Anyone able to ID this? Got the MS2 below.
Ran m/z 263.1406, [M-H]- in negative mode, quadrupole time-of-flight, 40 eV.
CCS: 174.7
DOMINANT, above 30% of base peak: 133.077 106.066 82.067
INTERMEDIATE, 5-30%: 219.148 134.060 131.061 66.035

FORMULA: C14H20N2O3
SMILES: Cc1cc(C)nc(C(=O)NC(CC(C)C)C(=O)O)c1
